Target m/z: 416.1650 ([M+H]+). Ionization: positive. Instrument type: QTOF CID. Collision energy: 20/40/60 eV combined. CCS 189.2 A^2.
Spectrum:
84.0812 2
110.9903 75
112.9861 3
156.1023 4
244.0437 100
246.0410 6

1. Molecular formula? C21H25N3O4S
2. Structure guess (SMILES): CCOC(=O)N1CCC(NC(=O)c2ccccc2N(C)C(=O)c2cccs2)CC1
